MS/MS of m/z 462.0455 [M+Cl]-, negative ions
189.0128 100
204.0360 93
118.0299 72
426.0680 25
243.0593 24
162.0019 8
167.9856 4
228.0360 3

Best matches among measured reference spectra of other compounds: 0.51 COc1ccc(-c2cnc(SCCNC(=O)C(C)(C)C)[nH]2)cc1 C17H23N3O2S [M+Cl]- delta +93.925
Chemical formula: C21H18ClN3O3S
functional_groups: amide, methoxy, benzene ring, imidazole, thiazole, aryl chloride
Compound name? N-(3-chloro-4-methoxyphenyl)-2-[6-(4-methoxyphenyl)imidazo[2,1-b][1,3]thiazol-3-yl]acetamide
SMILES: C(C(=O)Nc1ccc(OC)c(Cl)c1)c1csc2nc(-c3ccc(OC)cc3)cn12
Which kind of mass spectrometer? Orbitrap ID-X, MSn scans merged into one pseudo-MS2
Which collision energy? NCE 15/20/40/60 merged
